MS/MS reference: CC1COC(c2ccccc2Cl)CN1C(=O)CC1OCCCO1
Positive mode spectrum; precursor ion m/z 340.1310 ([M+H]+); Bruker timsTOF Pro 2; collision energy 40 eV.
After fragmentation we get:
[238.064,17] "C12H13ClNO2+" | [212.084,73] "C11H15ClNO+" | [210.069,10] "C11H13ClNO+" | [206.038,5] "C11H9ClNO+" | [194.073,14] "C11H13ClN+" | [180.022,23] "C9H7ClNO+" | [162.011,27] "C9H5ClN+" | [155.027,100] "C8H8ClO+" | [154.042,57] "C8H9ClN+" | [139.031,6] "C8H8Cl+" | [137.016,46] "C8H6Cl+" | [125.016,6] "C7H6Cl+" | [119.049,22] "C8H7O+" | [118.066,6] "C8H8N+" | [113.016,7] "C6H6Cl+" | [102.047,5] "C8H6+" | [91.054,16] "C7H7+" | [87.044,43] "C4H7O2+" | [86.061,10] "C4H8NO+" | [84.045,74] "C4H6NO+"
CCS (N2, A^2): 170.8
